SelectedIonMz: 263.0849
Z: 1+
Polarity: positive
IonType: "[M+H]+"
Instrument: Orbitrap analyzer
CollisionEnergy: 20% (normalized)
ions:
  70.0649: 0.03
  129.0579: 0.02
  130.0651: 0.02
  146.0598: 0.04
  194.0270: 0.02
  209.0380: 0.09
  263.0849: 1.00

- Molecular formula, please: C13H14N2O2S
- Which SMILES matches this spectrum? O=S(=O)(NCC1CC1)c1ccc2ncccc2c1
